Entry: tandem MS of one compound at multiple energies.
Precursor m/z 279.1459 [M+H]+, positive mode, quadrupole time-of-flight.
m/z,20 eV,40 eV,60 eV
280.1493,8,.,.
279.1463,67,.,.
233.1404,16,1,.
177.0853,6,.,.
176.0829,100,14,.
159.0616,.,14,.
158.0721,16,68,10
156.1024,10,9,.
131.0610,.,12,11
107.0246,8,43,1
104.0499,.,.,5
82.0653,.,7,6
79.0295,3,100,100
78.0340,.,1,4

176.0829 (C9H10N3O+) rules the low-energy spectrum, and 79.0295 (C4H3N2+) rules the high-energy one.
{"fragments": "233.1404 C12H17N4O+, 176.0829 C9H10N3O+, 158.0721 C9H8N3+, 107.0246 C5H3N2O+, 79.0295 C4H3N2+", "formula": "C13H18N4O3", "smiles": "c1cncc(C(=O)NC2CC(N(CC)CC(=O)O)C2)n1"}
